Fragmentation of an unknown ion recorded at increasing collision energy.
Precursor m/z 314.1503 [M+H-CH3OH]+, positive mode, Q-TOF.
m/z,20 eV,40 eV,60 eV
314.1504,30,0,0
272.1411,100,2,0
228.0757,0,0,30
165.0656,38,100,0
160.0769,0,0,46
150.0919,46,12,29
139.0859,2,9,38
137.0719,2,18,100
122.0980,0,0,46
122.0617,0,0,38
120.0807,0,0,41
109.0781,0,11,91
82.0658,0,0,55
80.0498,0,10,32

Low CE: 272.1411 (C15H18N3O2+) most intense. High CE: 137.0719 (C7H9N2O+) most intense.
formula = C18H23N3O4
smiles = COCc1ccc(C2CCCN2C(=O)Nc2c(C)ccn(C)c2=O)o1
name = N-(1,4-dimethyl-2-oxo-1,2-dihydropyridin-3-yl)-2-[5-(methoxymethyl)furan-2-yl]pyrrolidine-1-carboxamide
